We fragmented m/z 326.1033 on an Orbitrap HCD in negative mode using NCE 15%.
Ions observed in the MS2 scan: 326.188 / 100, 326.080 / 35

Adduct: [M+Cl]-
Formula: C13H17N5O3
